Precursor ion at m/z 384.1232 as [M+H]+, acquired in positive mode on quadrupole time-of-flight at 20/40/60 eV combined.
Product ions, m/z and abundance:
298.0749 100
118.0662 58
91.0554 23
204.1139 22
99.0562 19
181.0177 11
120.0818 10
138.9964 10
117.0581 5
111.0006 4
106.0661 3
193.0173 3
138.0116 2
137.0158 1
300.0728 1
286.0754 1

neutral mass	383.1149
precursor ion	C19H19ClN5O2+
fragments	298.0749 C16H13ClN3O+; 118.0662 C8H8N+; 91.0554 C7H7+
diagnostic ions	91.0554 = benzyl/tropylium
formula	C19H18ClN5O2
rdbe	13
groups	aniline nitrogen, urea, benzene ring, aryl chloride
smiles	O=C1NCCN1Cc1ccccc1NCc1nnc(-c2ccc(Cl)cc2)o1
name	1-{[2-({[5-(4-chlorophenyl)-1,3,4-oxadiazol-2-yl]methyl}amino)phenyl]methyl}imidazolidin-2-one
